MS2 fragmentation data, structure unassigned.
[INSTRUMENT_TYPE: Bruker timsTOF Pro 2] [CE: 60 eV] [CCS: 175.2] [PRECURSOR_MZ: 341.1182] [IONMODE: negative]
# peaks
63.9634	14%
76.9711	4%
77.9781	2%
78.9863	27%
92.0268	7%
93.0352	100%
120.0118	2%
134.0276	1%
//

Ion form [M-H]-; neutral M computed as 341.1182 + 1.0073 = 342.1255.
Elemental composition C15H22N2O5S (+1.6 ppm, RDBE 6), picked from 72 formulas within 10 ppm.
Product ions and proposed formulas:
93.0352 C6H5O-, loss of C9H16N2O4S
92.0268 C6H4O-, loss of C9H17N2O4S
78.9863 CH3O2S-, loss of C14H18N2O3
76.9711 CHO2S-, loss of C14H20N2O3
63.9634 O2S-, loss of C15H21N2O3
Fragment-to-structure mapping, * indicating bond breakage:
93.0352 *Oc1cccc(*)c1
92.0268 *Oc1cccc(*)c1
78.9863 *S(C)(=O)=O
76.9711 *S(C)(=O)=O
Confirmed: CC1CN(CCOc2cccc(C(=O)O)c2)CCN1S(C)(=O)=O (C15H22N2O5S).
